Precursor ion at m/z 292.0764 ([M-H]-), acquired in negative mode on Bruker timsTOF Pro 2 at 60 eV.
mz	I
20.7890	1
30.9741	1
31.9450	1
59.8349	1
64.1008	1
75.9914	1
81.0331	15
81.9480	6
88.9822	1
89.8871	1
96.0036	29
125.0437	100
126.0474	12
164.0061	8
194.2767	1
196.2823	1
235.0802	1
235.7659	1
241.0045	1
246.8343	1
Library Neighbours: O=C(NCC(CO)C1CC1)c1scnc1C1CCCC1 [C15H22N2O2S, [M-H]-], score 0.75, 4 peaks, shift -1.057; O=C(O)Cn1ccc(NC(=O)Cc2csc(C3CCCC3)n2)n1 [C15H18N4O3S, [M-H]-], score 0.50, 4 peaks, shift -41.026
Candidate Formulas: C13H15N3O3S (+0.9 ppm), C11H17F2N3S2 (+1.6 ppm), C12H17ClFNO4 (+2.3 ppm), C14H16NO4P (+6.8 ppm); 43 CHNOPSFCl formulas within 10 ppm
Formula: C13H15N3O3S
Fragments: 125.0437 C7H9S-; 96.0036 C5H4S-
Rdbe: 8
Smiles: O=C(Nc1ccn(CC(=O)O)n1)c1ccc(CCC)s1
